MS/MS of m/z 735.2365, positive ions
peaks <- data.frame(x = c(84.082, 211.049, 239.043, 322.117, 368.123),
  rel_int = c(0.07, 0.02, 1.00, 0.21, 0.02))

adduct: [2M+H]+
formula: C17H16F3N3O3
fragments: 322.117 C16H15F3N3O+, 239.043 C11H6F3N2O+, 84.082 C5H10N+
diagnostic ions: 84.082 = tetrahydropyridinium (piperidine type)
groups: carboxylic acid, amide, benzene ring, piperidine, pyrazole, trifluoromethyl
smiles: N1(C(=O)c2cccc(-n3ccc(C(F)(F)F)n3)c2)CCCCC1C(=O)O
name: (2R)-1-{3-[3-(trifluoromethyl)-1H-pyrazol-1-yl]benzoyl}piperidine-2-carboxylic acid
instrument: Bruker timsTOF Pro 2
collision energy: 60 eV
ccs: 249.5
